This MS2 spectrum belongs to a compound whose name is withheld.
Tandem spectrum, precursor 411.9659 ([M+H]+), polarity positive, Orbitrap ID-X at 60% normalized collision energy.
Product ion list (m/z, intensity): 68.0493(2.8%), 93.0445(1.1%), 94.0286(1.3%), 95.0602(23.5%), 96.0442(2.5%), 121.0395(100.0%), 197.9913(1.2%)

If [M+H]+ is correct, the neutral compound is 411.9659 - 1.0073 = 410.9586 Da.
The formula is C15H15Br2N3O (+1.1 ppm, RDBE 9).
Main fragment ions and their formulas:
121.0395 C6H5N2O+, loss of C9H11Br2N
95.0602 C5H7N2+, loss of C10H9Br2NO
Which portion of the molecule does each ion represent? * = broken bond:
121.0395 *C(=O)Nc1cccnc1
95.0602 *Nc1cccnc1
The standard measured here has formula C15H15Br2N3O and structure CC(C)c1cc(Br)c(NC(=O)Nc2cccnc2)c(Br)c1.
Ontology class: Benzenoids > Benzene and substituted derivatives
